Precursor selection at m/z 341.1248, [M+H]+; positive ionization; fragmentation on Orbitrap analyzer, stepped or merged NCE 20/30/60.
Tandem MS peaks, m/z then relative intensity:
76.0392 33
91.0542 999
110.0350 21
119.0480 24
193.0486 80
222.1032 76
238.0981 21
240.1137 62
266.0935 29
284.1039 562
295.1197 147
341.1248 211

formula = C17H16N4O4
name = Enarodustat
smiles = O=C(O)CNC(=O)c1c(=O)cc(CCc2ccccc2)n2[nH]cnc12
